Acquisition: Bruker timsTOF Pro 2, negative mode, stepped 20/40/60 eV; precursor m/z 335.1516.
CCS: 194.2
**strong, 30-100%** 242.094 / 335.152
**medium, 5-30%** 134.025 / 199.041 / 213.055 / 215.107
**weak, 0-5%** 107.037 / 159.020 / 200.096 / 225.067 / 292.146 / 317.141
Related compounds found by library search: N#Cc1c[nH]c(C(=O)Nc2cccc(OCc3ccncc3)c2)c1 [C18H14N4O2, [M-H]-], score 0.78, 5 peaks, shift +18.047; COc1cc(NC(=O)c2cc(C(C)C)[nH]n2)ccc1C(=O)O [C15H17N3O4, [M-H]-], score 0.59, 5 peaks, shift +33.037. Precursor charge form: [M-H]-. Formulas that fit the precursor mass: C19H20N4O2 (+0.7 ppm), C11H21F5N4O2 (+1.2 ppm), C13H26Cl2N6 (-2.2 ppm), C12H17FN10O (+5.3 ppm); 44 CHNOPSFCl formulas within 10 ppm. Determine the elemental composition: C19H20N4O2. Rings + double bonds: 12. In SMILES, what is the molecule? CCCc1cc(C(=O)Nc2cccc(OCc3ccncc3)c2)[nH]n1. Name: 3-propyl-N-{3-[(pyridin-4-yl)methoxy]phenyl}-1H-pyrazole-5-carboxamide.
